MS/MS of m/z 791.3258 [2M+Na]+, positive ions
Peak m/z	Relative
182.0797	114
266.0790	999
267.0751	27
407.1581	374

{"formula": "C21H24N2O5", "fragments": "407.1581 C21H24N2NaO5+; 182.0797 C7H13NNaO3+", "smiles": "c1cccc2ccc(C(=O)NCCC(=O)N(CC(=O)O)C3CCOCC3)cc12", "instrument": "Bruker timsTOF Pro 2", "collision_energy": "60 eV", "ccs": "269.6"}
